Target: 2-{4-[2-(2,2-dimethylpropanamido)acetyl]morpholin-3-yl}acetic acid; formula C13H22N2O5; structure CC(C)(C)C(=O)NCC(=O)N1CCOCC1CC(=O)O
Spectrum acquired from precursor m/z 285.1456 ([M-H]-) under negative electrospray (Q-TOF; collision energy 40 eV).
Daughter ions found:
140.0719 (100), 183.1141 (53), 138.0799 (19), 144.0667 (11), 98.0124 (7), 100.0769 (6), 156.1030 (6), 201.1250 (4)
CCS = 167.9
